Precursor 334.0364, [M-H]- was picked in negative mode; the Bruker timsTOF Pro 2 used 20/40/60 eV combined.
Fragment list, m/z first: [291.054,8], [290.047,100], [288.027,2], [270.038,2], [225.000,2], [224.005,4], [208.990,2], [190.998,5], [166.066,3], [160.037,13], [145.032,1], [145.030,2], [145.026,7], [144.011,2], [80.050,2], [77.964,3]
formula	C13H12F3NO4S
groups	carboxylic acid; sulfonamide; benzene ring; trifluoromethyl
smiles	O=C(O)c1ccc(C(F)(F)F)cc1S(=O)(=O)NC1C=CCC1
